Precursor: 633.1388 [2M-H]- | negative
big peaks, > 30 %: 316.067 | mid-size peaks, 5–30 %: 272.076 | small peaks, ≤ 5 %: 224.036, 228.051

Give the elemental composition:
C13H16FNO5S
Proposed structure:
CCOc1ccc(S(=O)(=O)N2CCC(F)C2)cc1C(=O)O
Instrument:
Bruker timsTOF Pro 2
Energy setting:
20 eV
CCS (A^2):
223.5
